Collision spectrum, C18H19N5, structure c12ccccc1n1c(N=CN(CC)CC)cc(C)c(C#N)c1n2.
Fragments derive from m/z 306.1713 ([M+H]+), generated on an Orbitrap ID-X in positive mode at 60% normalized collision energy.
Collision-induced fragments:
110.083=73
135.091=118
182.071=163
185.071=202
207.079=88 (C13H9N3+)
208.087=169 (C13H10N3+)
222.090=81
223.098=999
235.098=144 (C14H11N4+)
262.109=173 (C15H12N5+)
264.150=116 (C17H18N3+)
306.172=359 (C18H20N5+)
